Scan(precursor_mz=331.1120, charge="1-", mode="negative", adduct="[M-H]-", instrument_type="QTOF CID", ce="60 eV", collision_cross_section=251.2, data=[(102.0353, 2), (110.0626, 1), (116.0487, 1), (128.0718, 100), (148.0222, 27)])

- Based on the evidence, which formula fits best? C17H20N2O3S
- Which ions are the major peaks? 148.0222 C8H6NS-; 128.0718 C6H10NO2-
- Lost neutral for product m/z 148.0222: C9H13NO3
- Structural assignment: C1(C(=O)O)CCCCN1C(=O)CCCc1nc2ccccc2s1
- Proper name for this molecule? (2R)-1-[4-(1,3-benzothiazol-2-yl)butanoyl]piperidine-2-carboxylic acid
